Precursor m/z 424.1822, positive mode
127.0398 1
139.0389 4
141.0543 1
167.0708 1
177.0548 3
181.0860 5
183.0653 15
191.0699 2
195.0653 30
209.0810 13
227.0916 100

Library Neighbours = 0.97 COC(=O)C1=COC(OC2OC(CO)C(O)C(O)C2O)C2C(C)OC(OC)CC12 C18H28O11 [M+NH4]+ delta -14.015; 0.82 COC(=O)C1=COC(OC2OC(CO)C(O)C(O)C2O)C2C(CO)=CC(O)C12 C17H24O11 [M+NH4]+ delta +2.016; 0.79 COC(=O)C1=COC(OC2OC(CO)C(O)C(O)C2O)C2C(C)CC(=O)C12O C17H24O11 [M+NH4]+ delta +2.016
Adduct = [M+NH4]+
Formula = C17H26O11
Class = Organooxygen compounds / Carbohydrates and carbohydrate conjugates
Name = Morroniside
Smiles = COC(=O)C1=COC(OC2OC(CO)C(O)C(O)C2O)C2C(C)OC(O)CC12
Instrument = Orbitrap ID-X
Collision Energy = NCE 15
